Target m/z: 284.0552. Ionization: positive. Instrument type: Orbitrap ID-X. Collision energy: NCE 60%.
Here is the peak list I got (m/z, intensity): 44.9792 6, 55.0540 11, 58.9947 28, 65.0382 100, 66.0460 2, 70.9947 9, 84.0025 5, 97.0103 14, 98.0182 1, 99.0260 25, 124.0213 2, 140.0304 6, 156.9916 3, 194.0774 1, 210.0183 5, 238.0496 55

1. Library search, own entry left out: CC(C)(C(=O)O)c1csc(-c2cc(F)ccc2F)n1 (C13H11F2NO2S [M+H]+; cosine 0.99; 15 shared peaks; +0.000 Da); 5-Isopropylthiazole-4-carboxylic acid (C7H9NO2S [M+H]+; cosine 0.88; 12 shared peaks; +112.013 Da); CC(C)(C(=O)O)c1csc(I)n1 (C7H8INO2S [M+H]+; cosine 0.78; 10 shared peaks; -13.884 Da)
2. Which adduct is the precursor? [M+H]+
3. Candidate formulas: C13H11F2NO2S (+0.2 ppm), C6H11F2N7S2 (-2.2 ppm), C16H10FNOS (+4.3 ppm), C7H14Cl2F3N3O (+4.7 ppm); 24 CHNOPSFCl formulas within 5 ppm
4. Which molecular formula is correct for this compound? C13H11F2NO2S
5. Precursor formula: C13H12F2NO2S+
6. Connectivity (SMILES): CC(C)(C(=O)O)c1csc(-c2c(F)cccc2F)n1
